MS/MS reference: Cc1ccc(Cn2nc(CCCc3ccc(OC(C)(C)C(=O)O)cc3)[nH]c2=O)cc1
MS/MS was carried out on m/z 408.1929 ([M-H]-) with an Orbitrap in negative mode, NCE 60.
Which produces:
41.9982 (5, CNO-), 85.0291 (13, C4H5O2-), 97.0277 (100, C3H3N3O-), 112.0149 (15), 119.0498 (83, C8H7O-), 218.0929 (4, C11H12N3O2-), 322.1551 (8, C19H20N3O2-)
